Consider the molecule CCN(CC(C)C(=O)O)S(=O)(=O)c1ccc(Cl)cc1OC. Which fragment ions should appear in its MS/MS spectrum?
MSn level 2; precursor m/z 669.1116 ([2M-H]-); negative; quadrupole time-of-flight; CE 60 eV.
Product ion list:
- ABUNDANT: 248.0154
- LESS ABUNDANT: 174.9631; 215.9896
- LOW ABUNDANCE: 180.0120
Ion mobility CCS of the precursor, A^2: 236.7
